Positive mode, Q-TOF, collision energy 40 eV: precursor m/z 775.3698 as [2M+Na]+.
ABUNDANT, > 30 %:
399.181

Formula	C22H24N4O2
